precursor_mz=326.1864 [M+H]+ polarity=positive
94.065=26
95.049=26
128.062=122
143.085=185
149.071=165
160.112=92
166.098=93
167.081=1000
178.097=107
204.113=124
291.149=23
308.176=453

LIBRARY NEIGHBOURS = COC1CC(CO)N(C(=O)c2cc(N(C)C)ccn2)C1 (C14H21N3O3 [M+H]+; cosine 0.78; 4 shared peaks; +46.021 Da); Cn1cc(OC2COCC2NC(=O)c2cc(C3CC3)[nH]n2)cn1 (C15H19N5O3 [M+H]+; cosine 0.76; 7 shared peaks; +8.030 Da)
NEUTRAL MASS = 325.1790
FORMULA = C19H23N3O2
FRAGMENTS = 308.176 C19H22N3O+, 204.113 C11H14N3O+, 178.097 C9H12N3O+, 166.098 C8H12N3O+, 160.112 C11H14N+, 149.071 C8H9N2O+, 143.085 C11H11+, 128.062 C10H8+
GROUPS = amide, alcohol, benzene ring, pyrazole
SMILES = O=C(NCC1(C(O)c2ccccc2)CC1)c1n[nH]c2c1CCCC2
INSTRUMENT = Orbitrap ID-X
COLLISION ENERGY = stepped or merged NCE 15/20/60
